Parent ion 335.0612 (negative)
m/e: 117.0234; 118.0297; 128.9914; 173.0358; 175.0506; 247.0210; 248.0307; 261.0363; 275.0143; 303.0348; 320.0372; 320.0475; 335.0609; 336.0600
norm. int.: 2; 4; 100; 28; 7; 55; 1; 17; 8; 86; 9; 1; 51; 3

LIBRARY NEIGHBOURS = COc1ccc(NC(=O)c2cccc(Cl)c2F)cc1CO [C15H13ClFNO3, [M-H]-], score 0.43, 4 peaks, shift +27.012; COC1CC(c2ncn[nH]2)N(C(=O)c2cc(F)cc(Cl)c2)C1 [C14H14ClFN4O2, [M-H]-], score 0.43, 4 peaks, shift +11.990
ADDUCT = [M-H]-
CANDIDATE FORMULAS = C16H14ClFN2O3 (+2.3 ppm), C9H16F3N2O6P (-4.0 ppm), C12H15F6O2P (-8.7 ppm); 109 CHNOPSFCl formulas within 10 ppm
FORMULA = C16H14ClFN2O3
PRECURSOR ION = C16H13ClFN2O3-
FRAGMENTS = 320.0372 C15H10ClFN2O3-, 303.0348 C15H9ClFN2O2-, 275.0143 C14H7ClFNO2-, 175.0506 C9H7N2O2-, 173.0358 C9H5N2O2-, 128.9914 C6H3ClF-, 118.0297 C7H4NO-
SMILES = c1c(Cl)ccc(F)c1C(=O)Nc1ccc(C(=O)N(C)OC)cc1
NAME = 5-chloro-2-fluoro-N-{4-[methoxy(methyl)carbamoyl]phenyl}benzamide
INSTRUMENT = Bruker timsTOF Pro 2
COLLISION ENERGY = 20/40/60 eV combined
CCS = 181.7
